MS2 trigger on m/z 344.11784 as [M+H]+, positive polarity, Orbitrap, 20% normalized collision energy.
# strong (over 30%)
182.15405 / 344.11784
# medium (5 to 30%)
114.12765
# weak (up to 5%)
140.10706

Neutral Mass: 343.1106
Candidate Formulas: C17H23Cl2NO2 (-0.1 ppm), C10H16F3N5O5 (+0.6 ppm), C24H13N3 (-1.1 ppm), C10H23Cl2N7S (-2.1 ppm), C14H22N3O3PS (-4.0 ppm); 32 CHNOPSFCl formulas within 5 ppm
Formula: C17H23Cl2NO2
Fragments: 182.15405 C11H20NO+; 114.12765 C7H16N+
Groups: amide, benzene ring, piperidine, aryl chloride
Smiles: CC1CC(C)CN(C(=O)CCCOc2ccc(Cl)cc2Cl)C1
